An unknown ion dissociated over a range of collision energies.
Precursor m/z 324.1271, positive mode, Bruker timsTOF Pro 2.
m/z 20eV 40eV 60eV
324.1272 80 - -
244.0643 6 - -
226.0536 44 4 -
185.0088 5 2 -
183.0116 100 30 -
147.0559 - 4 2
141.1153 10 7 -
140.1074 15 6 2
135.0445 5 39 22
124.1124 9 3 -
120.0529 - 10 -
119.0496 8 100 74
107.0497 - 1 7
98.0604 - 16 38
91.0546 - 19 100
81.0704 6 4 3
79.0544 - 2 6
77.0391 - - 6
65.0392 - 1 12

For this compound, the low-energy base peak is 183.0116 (C8H7O3S+) and the high-energy base peak is 91.0546 (C7H7+).
Q: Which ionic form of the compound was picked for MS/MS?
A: [M+H]+
Q: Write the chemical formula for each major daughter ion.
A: 226.0536 C10H12NO3S+; 183.0116 C8H7O3S+; 140.1074 C8H14NO+; 119.0496 C8H7O+; 98.0604 C5H8NO+; 91.0546 C7H7+; 65.0392 C5H5+
Q: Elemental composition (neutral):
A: C16H21NO4S
Q: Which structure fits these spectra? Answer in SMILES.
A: O=S(=O)(c1ccc2c(c1)CCO2)N1CCOC2CCCCC21
